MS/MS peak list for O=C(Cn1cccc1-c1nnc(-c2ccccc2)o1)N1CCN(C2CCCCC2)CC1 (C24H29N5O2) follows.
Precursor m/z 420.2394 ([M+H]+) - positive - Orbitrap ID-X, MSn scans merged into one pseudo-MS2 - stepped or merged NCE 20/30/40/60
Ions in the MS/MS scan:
strong (>30%): 104.049 224.082 [C13H10N3O+] 131.060 [C8H7N2+] 252.077 [C14H10N3O2+]
medium (5-30%): 265.120 308.162 77.038 [C6H5+] 95.049 [C6H7O+] 79.029
weak (<5%): 51.023 [C4H3+] 133.076 [C8H9N2+]
